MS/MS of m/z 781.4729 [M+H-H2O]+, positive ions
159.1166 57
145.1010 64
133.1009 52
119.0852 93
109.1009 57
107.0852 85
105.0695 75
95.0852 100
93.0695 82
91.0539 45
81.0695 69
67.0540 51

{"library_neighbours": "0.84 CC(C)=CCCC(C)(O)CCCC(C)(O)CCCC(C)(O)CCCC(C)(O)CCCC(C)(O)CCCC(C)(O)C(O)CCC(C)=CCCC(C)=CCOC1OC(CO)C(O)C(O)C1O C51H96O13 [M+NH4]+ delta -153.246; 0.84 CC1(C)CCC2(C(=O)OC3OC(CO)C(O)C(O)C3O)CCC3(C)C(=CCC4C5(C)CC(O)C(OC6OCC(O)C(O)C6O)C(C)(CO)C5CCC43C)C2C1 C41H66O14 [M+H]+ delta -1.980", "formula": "C42H70O14", "fragments": "159.1166 C12H15+, 145.1010 C11H13+, 119.0852 C9H11+, 107.0852 C8H11+, 105.0695 C8H9+, 95.0852 C7H11+, 93.0695 C7H9+, 81.0695 C6H9+", "smiles": "C1(OCC(C)=CCCC(CO)C2CCC3(C)C4CCC5C(C)(C)C(OC6OC(CO)C(O)C(O)C6O)CC(O)C56CC46CCC23C)OC(CO)C(O)C(O)C1O", "instrument": "Orbitrap ID-X", "collision_energy": "NCE 60"}
